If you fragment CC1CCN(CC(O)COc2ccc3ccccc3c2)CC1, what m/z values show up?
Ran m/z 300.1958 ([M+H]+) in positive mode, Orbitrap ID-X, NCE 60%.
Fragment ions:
5-30% at m/z 44.0493 [C2H6N+], 70.0648 [C4H8N+], 98.0961 [C6H12N+], 119.0489, 138.1275 [C9H16N+], 156.1382 [C9H18NO+], 165.0699 [C13H9+].
30-100% at m/z 112.1118 [C7H14N+].
